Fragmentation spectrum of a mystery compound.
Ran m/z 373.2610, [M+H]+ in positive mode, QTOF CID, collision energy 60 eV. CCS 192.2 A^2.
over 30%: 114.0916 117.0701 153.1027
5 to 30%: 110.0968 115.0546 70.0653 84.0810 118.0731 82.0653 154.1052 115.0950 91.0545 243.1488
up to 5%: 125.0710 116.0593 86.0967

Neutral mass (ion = [M+H]+): 373.2610 - 1.0073 = 372.2537 Da.
10 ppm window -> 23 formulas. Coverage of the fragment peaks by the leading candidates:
C18H33FN4O3 +0.1 ppm, 63%
C19H37N2O3P -1.2 ppm, 63%
C21H32N4O2 +3.2 ppm, 93%
C18H36N4O2S -5.8 ppm, 63%
C14H29FN10O +7.4 ppm, 90%
Tie-break: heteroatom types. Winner C21H32N4O2 (+3.2 ppm, RDBE 8); runner-up C14H29FN10O needs more element kinds.
Explained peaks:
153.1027 C8H13N2O+, loss of C13H20N2O
117.0701 C9H9+, loss of C12H24N4O2
115.0546 C9H7+, loss of C12H26N4O2
114.0916 C6H12NO+, loss of C15H21N3O
110.0968 C7H12N+, loss of C14H21N3O2
91.0545 C7H7+, loss of C14H26N4O2; benzyl/tropylium
84.0810 C5H10N+, loss of C16H23N3O2; tetrahydropyridinium (piperidine type)
82.0653 C5H8N+, loss of C16H25N3O2
70.0653 C4H8N+, loss of C17H25N3O2
What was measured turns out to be C(CN1CCOCC1)N1CCCC(NC(=O)N2Cc3ccccc3C2C)C1, i.e. C21H32N4O2.
Stereo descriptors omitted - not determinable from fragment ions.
